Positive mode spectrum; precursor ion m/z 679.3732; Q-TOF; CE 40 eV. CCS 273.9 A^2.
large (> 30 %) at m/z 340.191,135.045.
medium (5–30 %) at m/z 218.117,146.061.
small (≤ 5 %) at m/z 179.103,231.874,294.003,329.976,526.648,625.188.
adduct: [2M+H]+
formula: C21H25NO3
precursor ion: C42H51N2O6+
smiles: Cc1cccc(C)c1OC1CCN(C(=O)c2cccc(CO)c2)CC1
